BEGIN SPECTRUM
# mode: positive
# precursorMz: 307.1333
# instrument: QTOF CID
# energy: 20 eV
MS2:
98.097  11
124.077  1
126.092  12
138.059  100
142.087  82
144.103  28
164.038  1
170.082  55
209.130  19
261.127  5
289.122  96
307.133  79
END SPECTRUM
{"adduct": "[M+H]+", "precursor_ion": "C12H23N2O5S+", "fragments": "289.122 C12H21N2O4S+; 142.087 C7H12NO2+; 138.059 C4H12NO2S+", "formula": "C12H22N2O5S", "smiles": "C(=O)(NCC(C)S(C)(=O)=O)N1CCC(C)C(C(=O)O)C1", "name": "1-[(2-methanesulfonylpropyl)carbamoyl]-4-methylpiperidine-3-carboxylic acid"}
